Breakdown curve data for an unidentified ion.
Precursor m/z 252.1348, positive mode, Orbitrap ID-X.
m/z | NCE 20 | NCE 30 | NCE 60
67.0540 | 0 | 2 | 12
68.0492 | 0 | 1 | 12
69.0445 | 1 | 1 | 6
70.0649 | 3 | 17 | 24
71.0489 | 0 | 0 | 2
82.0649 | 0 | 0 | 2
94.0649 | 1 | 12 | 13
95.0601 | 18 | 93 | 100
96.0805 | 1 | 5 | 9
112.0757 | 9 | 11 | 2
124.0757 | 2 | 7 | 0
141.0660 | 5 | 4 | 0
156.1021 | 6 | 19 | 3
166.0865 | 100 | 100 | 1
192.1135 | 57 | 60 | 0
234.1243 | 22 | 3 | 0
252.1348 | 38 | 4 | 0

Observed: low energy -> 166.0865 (C9H12NO2+) base peak; high energy -> 95.0601 (C5H7N2+) base peak.
Adduct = [M+H]+
Formula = C12H17N3O3
Smiles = CC(C(=O)N1CCCC1CC(=O)O)n1cccn1
